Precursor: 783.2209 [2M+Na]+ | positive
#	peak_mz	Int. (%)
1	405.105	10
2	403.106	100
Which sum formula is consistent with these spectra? C16H20N4O5S. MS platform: Bruker timsTOF Pro 2. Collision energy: 60 eV. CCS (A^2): 259.3.
